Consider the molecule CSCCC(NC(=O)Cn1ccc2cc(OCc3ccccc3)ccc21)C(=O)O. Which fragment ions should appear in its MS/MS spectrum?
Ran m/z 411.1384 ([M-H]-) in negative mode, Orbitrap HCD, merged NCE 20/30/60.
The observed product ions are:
(144.044, 999) = C9H6NO-, (148.043, 424) = C5H10NO2S-, (46.995, 277) = CH3S-, (411.137, 271) = C22H23N2O4S-, (131.037, 263) = C8H5NO-, (320.082, 195), (147.031, 156), (215.081, 142) = C12H11N2O2-, (276.092, 132), (145.052, 60) = C9H7NO-, (146.060, 48) = C9H8NO-, (367.146, 36) = C21H23N2O2S-, (172.039, 33) = C10H6NO2-, (272.078, 31) = C14H12N2O4-, (228.089, 26) = C13H12N2O2-
